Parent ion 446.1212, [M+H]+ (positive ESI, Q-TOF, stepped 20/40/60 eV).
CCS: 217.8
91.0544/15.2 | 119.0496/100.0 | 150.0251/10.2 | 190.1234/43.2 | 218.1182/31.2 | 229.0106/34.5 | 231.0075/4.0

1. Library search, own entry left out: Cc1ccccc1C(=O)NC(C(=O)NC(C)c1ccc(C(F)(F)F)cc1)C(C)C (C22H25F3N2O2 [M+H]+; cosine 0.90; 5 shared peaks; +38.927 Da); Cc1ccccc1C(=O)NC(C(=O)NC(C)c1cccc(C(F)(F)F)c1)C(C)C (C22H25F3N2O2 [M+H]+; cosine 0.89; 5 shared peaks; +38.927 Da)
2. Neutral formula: C21H23N3O4S2
3. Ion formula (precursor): C21H24N3O4S2+
4. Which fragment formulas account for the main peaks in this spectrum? 218.1182 C13H16NO2+, 190.1234 C12H16NO+, 150.0251 C7H6N2S+, 119.0496 C8H7O+, 91.0544 C7H7+
5. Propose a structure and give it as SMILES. Cc1cccc(C(=O)NC(C(=O)Nc2nc3ccc(S(C)(=O)=O)cc3s2)C(C)C)c1
